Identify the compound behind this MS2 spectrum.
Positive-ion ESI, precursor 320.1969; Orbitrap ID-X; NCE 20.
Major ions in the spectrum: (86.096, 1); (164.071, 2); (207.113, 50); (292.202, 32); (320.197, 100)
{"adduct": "[M+H]+", "formula": "C17H25N3O3", "rdbe": "7", "smiles": "CC(C)CC1C(=O)NCCN1C(=O)c1cc(C(C)C)[nH]c(=O)c1"}
